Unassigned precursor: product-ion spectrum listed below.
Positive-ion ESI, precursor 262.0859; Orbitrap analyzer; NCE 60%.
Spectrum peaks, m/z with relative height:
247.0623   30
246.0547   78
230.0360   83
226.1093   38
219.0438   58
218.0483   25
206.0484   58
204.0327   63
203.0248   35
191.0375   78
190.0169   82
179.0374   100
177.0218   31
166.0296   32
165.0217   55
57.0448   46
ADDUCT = [M+H]+
NEUTRAL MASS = 261.0781
PRECURSOR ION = C12H13ClN5+
FRAGMENTS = 246.0547 C11H9ClN5+, 230.0360 C11H7ClN4+, 165.0217 C8H6ClN2+
FORMULA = C12H12ClN5
RDBE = 9
GROUPS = benzene ring; imidazole; pyrazole; aryl chloride
SMILES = Cn1ncc(-c2nc3cc(Cl)ccc3n2C)c1N
